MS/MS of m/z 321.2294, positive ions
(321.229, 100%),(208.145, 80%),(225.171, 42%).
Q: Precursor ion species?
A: [M+H]+
Q: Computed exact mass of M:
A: 320.2212
Q: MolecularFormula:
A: C17H28N4O2
Q: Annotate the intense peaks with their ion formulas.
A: 225.171 C11H21N4O+, 208.145 C11H18N3O+
Q: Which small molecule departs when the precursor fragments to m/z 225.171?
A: C6H8O
Q: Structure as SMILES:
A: CC1CC(C(=O)NC2CCCCC2Cc2nn(C)c(=O)n2C)C1
Q: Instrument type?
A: Bruker timsTOF Pro 2
Q: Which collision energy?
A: 20 eV
Q: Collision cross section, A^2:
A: 181.1
